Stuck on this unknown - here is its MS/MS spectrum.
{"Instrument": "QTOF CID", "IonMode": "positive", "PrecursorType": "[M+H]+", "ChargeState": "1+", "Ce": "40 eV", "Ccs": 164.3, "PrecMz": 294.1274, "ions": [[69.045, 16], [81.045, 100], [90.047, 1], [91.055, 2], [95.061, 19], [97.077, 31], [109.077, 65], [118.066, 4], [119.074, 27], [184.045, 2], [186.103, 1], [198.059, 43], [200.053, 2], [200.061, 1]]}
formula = C14H19N3O2S
smiles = CCn1nccc1CNc1ccc(C)c(S(C)(=O)=O)c1
